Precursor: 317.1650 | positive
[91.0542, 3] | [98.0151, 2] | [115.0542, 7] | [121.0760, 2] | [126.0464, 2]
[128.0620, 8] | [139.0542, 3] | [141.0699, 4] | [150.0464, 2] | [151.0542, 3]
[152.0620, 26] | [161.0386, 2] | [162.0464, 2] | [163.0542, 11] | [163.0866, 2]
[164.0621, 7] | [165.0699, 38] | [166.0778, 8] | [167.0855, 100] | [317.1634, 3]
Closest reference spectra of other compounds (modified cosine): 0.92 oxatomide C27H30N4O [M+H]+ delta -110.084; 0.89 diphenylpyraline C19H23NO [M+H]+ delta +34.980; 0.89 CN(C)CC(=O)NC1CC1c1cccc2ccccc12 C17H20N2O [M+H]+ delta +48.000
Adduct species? [M+H]+
Neutral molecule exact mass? 316.1576
Possible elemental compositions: C21H20N2O (+0.5 ppm), C10H25FN4O4S (-1.0 ppm), C15H25ClF4 (-1.2 ppm), C8H19F3N8O2 (-1.8 ppm), C10H23ClF2N6O (-4.0 ppm); 16 CHNOPSFCl formulas within 5 ppm
Which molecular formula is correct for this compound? C21H20N2O
Which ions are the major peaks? 167.0855 C13H11+; 166.0778 C13H10+; 165.0699 C13H9+; 163.0542 C13H7+; 152.0620 C12H8+
Please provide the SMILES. CC(=O)Nc1ccc(NCc2ccc(-c3ccccc3)cc2)cc1
Instrument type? Orbitrap ID-X, MSn scans merged into one pseudo-MS2
Collision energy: merged NCE 15/20/40/60
